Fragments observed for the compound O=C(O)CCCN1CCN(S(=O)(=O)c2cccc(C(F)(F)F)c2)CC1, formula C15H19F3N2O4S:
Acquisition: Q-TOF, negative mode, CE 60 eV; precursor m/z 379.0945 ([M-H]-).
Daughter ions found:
Peak m/z;Intensity %
113.0175;7
120.0245;6
145.0267;100
160.0380;18
161.0260;6
183.9971;7
208.9887;35
223.9998;11
